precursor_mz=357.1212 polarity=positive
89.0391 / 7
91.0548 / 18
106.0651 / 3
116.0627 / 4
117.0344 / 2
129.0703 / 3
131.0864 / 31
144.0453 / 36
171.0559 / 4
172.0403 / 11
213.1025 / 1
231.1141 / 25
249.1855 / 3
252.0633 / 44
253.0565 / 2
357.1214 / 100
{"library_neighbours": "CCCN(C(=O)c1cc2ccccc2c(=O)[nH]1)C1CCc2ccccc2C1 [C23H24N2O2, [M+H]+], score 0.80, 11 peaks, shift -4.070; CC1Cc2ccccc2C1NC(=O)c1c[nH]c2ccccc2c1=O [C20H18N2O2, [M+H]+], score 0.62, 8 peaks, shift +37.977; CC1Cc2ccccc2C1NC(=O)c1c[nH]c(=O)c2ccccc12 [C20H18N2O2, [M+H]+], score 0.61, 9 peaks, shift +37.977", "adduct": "[M+Na]+", "formula": "C20H18N2O3", "smiles": "CC(OC(=O)c1nc(-c2ccccc2)oc1C1CC1)c1ccccn1", "instrument": "Bruker timsTOF Pro 2", "collision_energy": "20/40/60 eV combined", "ccs": "189.0"}
